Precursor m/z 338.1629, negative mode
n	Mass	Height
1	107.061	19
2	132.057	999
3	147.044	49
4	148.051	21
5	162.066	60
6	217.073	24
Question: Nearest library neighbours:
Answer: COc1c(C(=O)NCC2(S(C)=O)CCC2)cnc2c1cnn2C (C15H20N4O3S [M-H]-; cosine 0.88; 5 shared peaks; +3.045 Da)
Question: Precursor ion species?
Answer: [M-H]-
Question: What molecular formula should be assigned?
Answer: C18H21N5O2
Question: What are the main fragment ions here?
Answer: 162.066 C8H8N3O-, 132.057 C7H6N3-
Question: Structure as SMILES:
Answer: COc1c(C(=O)NC(C)CNc2ccccc2)cnc2c1cnn2C
Question: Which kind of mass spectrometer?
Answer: Bruker timsTOF Pro 2
Question: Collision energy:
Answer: 40 eV
Question: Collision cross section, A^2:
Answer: 185.1
